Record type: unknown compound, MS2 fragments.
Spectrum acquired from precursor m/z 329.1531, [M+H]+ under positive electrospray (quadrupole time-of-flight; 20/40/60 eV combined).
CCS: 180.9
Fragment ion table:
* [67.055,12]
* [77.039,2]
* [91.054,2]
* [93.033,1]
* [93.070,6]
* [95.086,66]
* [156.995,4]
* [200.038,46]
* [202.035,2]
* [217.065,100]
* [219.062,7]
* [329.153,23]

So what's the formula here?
C15H24N2O4S
Structural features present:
alcohol; secondary amine; sulfonamide; benzene ring
What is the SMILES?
NS(=O)(=O)c1ccc(OCCNC2(CCO)CCCC2)cc1
